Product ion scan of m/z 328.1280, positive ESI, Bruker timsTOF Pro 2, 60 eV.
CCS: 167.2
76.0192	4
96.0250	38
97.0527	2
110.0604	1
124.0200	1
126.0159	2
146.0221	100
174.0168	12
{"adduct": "[M+H]+", "neutral_mass": "327.1195", "formula": "C15H16F3N3O2", "precursor_ion": "C15H17F3N3O2+", "fragments": "174.0168 C7H3F3NO+, 146.0221 C6H3F3N+", "smiles": "CN1CC2C(CCCN2C(=O)c2cccnc2C(F)(F)F)C1=O"}
